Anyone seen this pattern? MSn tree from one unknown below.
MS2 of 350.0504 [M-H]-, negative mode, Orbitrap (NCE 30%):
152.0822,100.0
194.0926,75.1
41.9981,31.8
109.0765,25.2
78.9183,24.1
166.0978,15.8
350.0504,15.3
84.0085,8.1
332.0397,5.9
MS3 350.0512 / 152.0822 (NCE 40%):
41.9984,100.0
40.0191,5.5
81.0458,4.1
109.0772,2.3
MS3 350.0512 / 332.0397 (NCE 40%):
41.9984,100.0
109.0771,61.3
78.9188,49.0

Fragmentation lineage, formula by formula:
C15H17BrN3O2-, minus C8H7BrO gives C7H10N3O-
C15H17BrN3O2-, minus H2O gives C15H15BrN3O-
Formula	C15H18BrN3O2
Smiles	CCCc1cc(C(=O)NCC(O)c2cccc(Br)c2)n[nH]1
